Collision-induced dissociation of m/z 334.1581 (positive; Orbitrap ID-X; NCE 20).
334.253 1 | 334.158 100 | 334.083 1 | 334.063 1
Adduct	[M+H]+
Formula	C17H23N3O2S
